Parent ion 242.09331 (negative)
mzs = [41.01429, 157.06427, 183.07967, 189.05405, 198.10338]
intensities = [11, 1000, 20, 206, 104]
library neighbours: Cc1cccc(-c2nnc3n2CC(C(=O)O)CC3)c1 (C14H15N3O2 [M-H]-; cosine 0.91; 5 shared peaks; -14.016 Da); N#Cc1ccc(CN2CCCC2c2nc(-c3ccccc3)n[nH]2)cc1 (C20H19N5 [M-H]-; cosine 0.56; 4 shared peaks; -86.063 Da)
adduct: [M-H]-
candidate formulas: C13H13N3O2 (-0.8 ppm), C10H17ClF3N (+1.7 ppm), C8H14ClN7 (+2.7 ppm), C8H13F4N3O (+4.6 ppm), C7H19Cl2N5 (-4.8 ppm); 7 CHNOPSFCl formulas within 5 ppm
formula: C13H13N3O2
precursor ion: C13H12N3O2-
fragments: 198.10338 C12H12N3-, 157.06427 C9H7N3-
neutral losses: CO2 (carbon dioxide) to 198.10338
name: 3-phenyl-5H,6H,7H,8H-[1,2,4]triazolo[4,3-a]pyridine-6-carboxylic acid
smiles: O=C(O)C1CCc2nnc(-c3ccccc3)n2C1
instrument: Orbitrap ID-X
collision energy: NCE 60%
